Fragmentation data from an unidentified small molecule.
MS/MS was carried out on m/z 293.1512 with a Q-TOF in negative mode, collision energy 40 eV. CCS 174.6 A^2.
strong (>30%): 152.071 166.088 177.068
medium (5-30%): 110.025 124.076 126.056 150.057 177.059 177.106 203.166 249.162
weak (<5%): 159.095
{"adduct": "[M-H]-", "formula": "C15H22N2O4", "smiles": "CCC(CC)c1cc(C(=O)N2CCCCC2C(=O)O)on1"}
